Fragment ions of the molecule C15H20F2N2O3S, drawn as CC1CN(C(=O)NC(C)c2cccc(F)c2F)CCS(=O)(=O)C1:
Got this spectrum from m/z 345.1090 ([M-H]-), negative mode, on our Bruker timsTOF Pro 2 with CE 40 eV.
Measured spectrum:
picco 63.963: 37
picco 64.971: 5
picco 90.986: 5
picco 98.097: 4
picco 113.020: 3
picco 162.059: 100
Collision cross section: 175.5
